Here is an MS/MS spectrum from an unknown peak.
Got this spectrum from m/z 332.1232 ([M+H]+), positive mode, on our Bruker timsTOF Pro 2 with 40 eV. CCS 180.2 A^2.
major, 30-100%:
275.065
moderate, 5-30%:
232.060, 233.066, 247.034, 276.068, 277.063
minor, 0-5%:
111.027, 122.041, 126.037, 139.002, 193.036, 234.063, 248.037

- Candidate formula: C17H18FN3OS
- Which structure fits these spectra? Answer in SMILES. c1cc(-c2nc3c(s2)C(NC(=O)N2CCC2)CCC3)ccc1F
